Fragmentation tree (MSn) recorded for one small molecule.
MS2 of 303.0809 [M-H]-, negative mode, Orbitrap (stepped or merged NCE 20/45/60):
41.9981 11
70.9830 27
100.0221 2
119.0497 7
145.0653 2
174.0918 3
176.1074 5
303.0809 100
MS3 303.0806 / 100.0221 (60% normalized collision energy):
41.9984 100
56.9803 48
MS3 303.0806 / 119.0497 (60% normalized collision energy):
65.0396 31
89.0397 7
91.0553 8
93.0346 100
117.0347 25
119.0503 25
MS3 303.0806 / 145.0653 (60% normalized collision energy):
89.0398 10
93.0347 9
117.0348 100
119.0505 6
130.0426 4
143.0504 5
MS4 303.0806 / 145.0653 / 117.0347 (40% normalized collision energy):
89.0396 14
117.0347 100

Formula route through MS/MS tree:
C15H15N2O3S-, minus C7H8N2O2S gives C8H7O-
C15H15N2O3S-, minus C5H6N2O2S gives C10H9O-, minus C2H4 gives C8H5O-
Formula: C15H16N2O3S
Smiles: O=C(c1csc(=O)[nH]1)N1CCC(c2ccc(O)cc2)CC1
